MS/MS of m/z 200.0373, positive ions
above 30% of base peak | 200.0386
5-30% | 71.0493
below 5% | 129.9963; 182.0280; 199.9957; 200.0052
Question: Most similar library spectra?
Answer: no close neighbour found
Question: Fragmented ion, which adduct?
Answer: [M+H]+
Question: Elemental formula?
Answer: C8H9NO3S
Question: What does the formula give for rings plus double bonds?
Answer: 5
Question: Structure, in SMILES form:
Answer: O=C(O)c1csc(C2CCCO2)n1
Question: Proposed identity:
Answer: 2-(oxolan-2-yl)-1,3-thiazole-4-carboxylic acid
Question: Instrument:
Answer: Orbitrap ID-X
Question: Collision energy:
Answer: NCE 20
